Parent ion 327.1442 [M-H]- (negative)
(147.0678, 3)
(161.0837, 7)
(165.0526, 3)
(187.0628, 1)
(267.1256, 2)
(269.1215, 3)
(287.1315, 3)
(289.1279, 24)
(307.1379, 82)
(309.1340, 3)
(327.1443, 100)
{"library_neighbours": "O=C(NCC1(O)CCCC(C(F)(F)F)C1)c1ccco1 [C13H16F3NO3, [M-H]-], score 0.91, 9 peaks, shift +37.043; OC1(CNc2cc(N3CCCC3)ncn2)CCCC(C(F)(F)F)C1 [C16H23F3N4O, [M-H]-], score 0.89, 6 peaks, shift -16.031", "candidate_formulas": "C15H19F3N4O (+1.2 ppm), C14H23F3O5 (+5.2 ppm), C17H20N4O3 (-6.3 ppm), C11H26Cl2N6O (-9.3 ppm), C15H24F4OS (+9.4 ppm); 47 CHNOPSFCl formulas within 10 ppm", "formula": "C15H19F3N4O", "fragments": "307.1379 C15H17F2N4O-; 289.1279 C12H16F3N4O-; 161.0837 C8H9N4-", "smiles": "Cc1cc2c(NCC3(O)CCCC(C(F)(F)F)C3)nccn2n1", "instrument": "Bruker timsTOF Pro 2", "collision_energy": "20 eV", "ccs": "174.2"}
